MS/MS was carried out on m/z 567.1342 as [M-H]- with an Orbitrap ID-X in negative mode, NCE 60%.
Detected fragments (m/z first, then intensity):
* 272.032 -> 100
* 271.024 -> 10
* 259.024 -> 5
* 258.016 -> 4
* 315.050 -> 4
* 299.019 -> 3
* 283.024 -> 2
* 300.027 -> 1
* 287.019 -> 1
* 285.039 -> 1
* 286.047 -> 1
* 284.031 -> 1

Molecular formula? C25H28O15
Can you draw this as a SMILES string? COc1cc2c(=O)c3c(O)c(C4OC(COC5OCC(O)(CO)C5O)C(O)C(O)C4O)c(O)cc3oc2cc1O
Which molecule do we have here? Polygalaxanthone III
